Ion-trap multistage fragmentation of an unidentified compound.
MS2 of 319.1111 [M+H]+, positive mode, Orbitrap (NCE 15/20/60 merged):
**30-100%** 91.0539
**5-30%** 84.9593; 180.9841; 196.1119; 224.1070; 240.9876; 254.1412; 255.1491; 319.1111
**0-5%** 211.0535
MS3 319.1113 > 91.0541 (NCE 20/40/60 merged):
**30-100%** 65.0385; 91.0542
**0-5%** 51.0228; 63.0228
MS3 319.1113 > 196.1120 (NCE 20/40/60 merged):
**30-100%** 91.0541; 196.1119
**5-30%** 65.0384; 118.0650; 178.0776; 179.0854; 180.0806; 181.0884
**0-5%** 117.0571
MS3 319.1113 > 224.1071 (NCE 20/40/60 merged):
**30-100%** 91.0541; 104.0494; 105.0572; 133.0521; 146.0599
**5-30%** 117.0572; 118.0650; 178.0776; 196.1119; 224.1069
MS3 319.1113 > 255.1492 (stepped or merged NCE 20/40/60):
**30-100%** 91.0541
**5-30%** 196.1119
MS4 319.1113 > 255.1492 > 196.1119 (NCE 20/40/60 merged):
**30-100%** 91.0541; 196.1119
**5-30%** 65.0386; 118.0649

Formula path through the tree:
C16H19N2O3S+ -(C9H12N2O3S)-> C7H7+
{"formula": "C16H18N2O3S", "smiles": "c1ccccc1CS(=O)(=O)Nc1ccc(CC(=O)NC)cc1"}
